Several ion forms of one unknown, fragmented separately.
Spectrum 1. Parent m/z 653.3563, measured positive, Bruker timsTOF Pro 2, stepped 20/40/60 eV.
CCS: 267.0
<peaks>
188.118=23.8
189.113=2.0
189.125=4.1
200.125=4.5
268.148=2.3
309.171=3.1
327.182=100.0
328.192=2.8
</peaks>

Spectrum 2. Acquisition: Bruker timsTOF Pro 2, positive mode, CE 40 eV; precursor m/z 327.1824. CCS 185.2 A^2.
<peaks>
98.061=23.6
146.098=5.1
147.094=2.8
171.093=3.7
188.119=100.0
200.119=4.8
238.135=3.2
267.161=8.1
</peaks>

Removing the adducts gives 326.1745 from 653.3563 as [2M+H]+, 326.1751 from 327.1824 as [M+H]+.
{"formula": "C18H22N4O2", "fragments": "from the [M+H]+ precursor, 267.161 C16H19N4+, 200.119 C12H14N3+, 188.119 C11H14N3+, 171.093 C11H11N2+, 98.061 C5H8NO+", "smiles": "CC(=O)N1CCC(C(=O)Nc2cc(-c3cc(C)cc(C)c3)n[nH]2)C1", "name": "1-acetyl-N-[3-(3,5-dimethylphenyl)-1H-pyrazol-5-yl]pyrrolidine-3-carboxamide"}
